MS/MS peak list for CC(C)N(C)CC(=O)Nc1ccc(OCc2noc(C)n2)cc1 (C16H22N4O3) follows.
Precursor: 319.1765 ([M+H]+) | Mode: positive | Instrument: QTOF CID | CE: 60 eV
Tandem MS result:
MAJOR (over 30%): 86.096
MODERATE (5 to 30%): 109.053, 94.065, 108.045, 92.049, 80.050, 81.058, 119.061, 95.061
MINOR (up to 5%): 77.038, 134.072, 122.061, 147.056, 148.063, 104.050, 120.046
